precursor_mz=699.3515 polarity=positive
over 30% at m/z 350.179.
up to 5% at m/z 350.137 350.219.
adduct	[2M+H]+
formula	C17H21F2N5O
instrument	Bruker timsTOF Pro 2
collision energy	20 eV
ccs	252.8
